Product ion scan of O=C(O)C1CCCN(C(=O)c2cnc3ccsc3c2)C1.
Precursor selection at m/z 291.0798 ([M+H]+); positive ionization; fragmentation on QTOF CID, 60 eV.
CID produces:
78.0340 : 6% <C5H4N+> | 90.0341 : 5% <C6H4N+> | 92.0498 : 17% <C6H6N+> | 104.0497 : 2% <C7H6N+> | 106.9956 : 3% | 109.0111 : 25% | 134.0063 : 82% <C7H4NS+> | 136.0220 : 100% <C7H6NS+> | 162.0016 : 6% <C8H4NOS+> | 164.0174 : 33% <C8H6NOS+>
